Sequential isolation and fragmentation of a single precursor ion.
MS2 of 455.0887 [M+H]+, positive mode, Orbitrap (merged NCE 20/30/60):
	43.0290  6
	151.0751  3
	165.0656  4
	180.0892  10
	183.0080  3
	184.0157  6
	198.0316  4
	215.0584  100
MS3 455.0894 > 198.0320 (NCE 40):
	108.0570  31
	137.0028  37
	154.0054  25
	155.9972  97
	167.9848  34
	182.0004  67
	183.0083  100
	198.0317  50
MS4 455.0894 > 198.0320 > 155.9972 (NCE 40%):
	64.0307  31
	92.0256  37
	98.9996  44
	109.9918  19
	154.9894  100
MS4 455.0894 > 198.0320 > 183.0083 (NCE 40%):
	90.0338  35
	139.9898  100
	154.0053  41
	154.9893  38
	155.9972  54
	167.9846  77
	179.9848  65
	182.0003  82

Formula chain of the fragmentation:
C19H21Cl2N4O5+ -(C10H12ClN3O3)-> C9H9ClNO2+ -(C2H4N)-> C7H5ClO2+
C19H21Cl2N4O5+ -(C10H12ClN3O3)-> C9H9ClNO2+ -(CH3)-> C8H6ClNO2+
FORMULA: C19H20Cl2N4O5
SMILES: COc1cc(C=NNC(=O)NN=Cc2cc(Cl)c(OC)c(OC)c2)cc(Cl)c1OC
